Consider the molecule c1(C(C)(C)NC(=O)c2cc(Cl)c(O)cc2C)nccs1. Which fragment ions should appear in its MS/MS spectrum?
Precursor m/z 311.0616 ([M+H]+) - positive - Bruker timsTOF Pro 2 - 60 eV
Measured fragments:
S (over 30%) at m/z 77.0396 [C6H5+], 126.0378 [C6H8NS+], 141.0109 [C7H6ClO+], 169.0059.
M (5 to 30%) at m/z 86.0069 [C3H4NS+], 98.0066, 105.0340 [C7H5O+], 113.0159 [C6H6Cl+].
Ion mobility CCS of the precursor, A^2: 170.7
